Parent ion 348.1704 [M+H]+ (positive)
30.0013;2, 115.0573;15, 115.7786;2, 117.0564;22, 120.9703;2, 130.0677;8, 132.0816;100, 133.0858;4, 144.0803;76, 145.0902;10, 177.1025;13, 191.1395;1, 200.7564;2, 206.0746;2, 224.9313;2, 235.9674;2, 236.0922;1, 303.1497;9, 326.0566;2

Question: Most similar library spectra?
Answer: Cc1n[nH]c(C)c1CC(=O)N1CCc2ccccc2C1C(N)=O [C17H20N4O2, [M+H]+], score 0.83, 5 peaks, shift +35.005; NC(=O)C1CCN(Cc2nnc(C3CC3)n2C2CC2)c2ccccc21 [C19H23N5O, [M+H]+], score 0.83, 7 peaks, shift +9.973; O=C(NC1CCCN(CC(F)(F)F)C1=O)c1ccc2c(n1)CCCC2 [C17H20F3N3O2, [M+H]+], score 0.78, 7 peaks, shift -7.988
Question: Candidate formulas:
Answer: C21H21N3O2 (-0.7 ppm), C16H21F4N3O (+3.0 ppm), C10H27Cl2N7O2 (+8.1 ppm); 48 CHNOPSFCl formulas within 10 ppm
Question: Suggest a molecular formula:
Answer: C21H21N3O2
Question: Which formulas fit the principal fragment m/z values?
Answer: 177.1025 C10H13N2O+; 145.0902 C10H11N+; 144.0803 C10H10N+; 132.0816 C9H10N+; 117.0564 C8H7N+
Question: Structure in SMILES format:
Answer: Cc1cccc2c(CC(=O)N3Cc4ccccc4CC3C(N)=O)c[nH]c12
Question: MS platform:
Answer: Bruker timsTOF Pro 2
Question: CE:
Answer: 40 eV
Question: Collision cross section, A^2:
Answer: 248.4
